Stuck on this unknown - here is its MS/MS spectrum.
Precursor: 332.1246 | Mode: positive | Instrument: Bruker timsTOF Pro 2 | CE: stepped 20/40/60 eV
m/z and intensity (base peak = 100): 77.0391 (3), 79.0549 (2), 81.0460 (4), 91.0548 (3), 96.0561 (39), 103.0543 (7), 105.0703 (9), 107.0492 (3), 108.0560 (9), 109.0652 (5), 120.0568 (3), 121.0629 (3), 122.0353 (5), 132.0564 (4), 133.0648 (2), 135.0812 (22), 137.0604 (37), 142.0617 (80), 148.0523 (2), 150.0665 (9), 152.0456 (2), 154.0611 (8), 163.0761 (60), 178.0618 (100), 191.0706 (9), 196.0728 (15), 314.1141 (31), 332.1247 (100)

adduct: [M+H]+
formula: C16H17N3O5
smiles: COc1ccc2c(c1)OCC(C(=O)Nc1ccn(CC(=O)O)n1)C2
